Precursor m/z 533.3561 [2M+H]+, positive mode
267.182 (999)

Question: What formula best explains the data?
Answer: C13H22N4O2
Question: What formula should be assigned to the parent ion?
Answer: C26H45N8O4+
Question: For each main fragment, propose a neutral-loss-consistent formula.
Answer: 267.182 C13H23N4O2+
Question: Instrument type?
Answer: Bruker timsTOF Pro 2
Question: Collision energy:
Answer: 20 eV
Question: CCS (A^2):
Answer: 240.0
